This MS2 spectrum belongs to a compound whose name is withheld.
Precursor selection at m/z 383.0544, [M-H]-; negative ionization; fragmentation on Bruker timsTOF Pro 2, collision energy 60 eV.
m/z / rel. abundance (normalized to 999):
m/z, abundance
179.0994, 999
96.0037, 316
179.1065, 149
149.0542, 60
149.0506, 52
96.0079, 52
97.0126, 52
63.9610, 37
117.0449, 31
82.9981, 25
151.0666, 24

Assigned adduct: [M-H]-. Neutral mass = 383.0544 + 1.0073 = 384.0617 Da.
Within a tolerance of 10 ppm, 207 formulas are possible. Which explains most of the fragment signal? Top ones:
C17H21O4PS2 -0.6 ppm, 98%
C15H17Cl2F3N2O2 -0.6 ppm, 98%
C16H17FN2O4S2 +0.8 ppm, 100%
C15H15F2N4O2PS -1.2 ppm, 100%
C12H22ClN4O2PS2 +1.7 ppm, 100%
Tied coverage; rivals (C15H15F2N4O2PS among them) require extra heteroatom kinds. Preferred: C16H17FN2O4S2, +0.8 ppm, RDBE 9.
Peak-by-peak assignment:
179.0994 C10H12FN2-, loss of C6H4O4S2
149.0506 C8H6FN2-, loss of C8H10O4S2
117.0449 C7H5N2-, loss of C9H11FO4S2
96.0037 C5H4S-, loss of C11H12FN2O4S
63.9610 O2S-, loss of C16H16FN2O2S
The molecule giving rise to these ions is Cc1sc(C(=O)O)cc1S(=O)(=O)Nc1cc(F)cc(N2CCCC2)c1 (C16H17FN2O4S2).
